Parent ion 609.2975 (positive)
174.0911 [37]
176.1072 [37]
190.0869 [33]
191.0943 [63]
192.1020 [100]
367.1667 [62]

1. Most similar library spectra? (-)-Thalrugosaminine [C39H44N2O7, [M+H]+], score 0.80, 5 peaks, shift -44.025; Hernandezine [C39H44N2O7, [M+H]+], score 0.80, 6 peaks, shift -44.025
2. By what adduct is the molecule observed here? [M+H]+
3. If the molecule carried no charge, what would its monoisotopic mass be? 608.2886
4. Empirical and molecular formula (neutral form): C37H40N2O6
5. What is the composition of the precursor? C37H41N2O6+
6. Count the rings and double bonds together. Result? 19
7. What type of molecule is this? Lignans, neolignans and related compounds
8. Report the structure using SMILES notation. COc1ccc2cc1Oc1ccc(cc1)CC1c3cc(c(OC)cc3CCN1C)Oc1c(O)c(OC)cc3c1C(C2)N(C)CC3
9. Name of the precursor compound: Fangchinoline
10. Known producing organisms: Stephania tetrandra, Cyclea burmanii, Cyclea barbata, Stephania hernandifolia and 27 more
11. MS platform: Orbitrap ID-X
12. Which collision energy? NCE 45%
